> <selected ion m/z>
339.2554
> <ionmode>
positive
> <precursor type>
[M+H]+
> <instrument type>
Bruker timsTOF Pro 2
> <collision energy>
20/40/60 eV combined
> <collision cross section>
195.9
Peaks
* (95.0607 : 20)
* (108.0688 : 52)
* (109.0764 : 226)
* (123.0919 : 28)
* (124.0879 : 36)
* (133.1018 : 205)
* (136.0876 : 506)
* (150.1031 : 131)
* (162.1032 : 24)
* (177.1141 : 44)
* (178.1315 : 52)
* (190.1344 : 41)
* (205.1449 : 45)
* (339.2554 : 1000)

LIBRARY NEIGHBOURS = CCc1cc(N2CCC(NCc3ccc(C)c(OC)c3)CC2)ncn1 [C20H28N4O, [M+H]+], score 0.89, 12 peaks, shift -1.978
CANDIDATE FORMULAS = C21H30N4 (+3.2 ppm), C13H34N6O2S (+5.1 ppm), C18H34N4S (-6.8 ppm), C18H36F2OS (+7.8 ppm); 14 CHNOPSFCl formulas within 10 ppm
FORMULA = C21H30N4
RDBE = 9
NAME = 1-(2,6-dimethylpyrimidin-4-yl)-N-[(2,4,5-trimethylphenyl)methyl]piperidin-4-amine
SMILES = C1CC(NCc2cc(C)c(C)cc2C)CCN1c1cc(C)nc(C)n1
